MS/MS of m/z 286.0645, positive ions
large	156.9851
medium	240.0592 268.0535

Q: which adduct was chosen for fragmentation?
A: [M+H]+
Q: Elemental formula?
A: C13H13ClFNO3
Q: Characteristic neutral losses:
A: H2O (water) to 268.0535, CH2O2 (formic acid (or H2O + CO)) to 240.0592
Q: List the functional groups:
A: carboxylic acid; amide; benzene ring; piperidine; aryl fluoride; aryl chloride
Q: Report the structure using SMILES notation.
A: O=C(O)C1CCCN(C(=O)c2c(F)cccc2Cl)C1
Q: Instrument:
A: Orbitrap ID-X
Q: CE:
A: NCE 30%
